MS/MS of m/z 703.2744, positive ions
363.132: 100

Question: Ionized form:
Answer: [2M+Na]+
Question: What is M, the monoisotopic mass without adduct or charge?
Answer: 340.1423
Question: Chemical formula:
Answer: C19H20N2O4
Question: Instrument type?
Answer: Bruker timsTOF Pro 2
Question: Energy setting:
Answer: 60 eV
Question: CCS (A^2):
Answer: 254.8
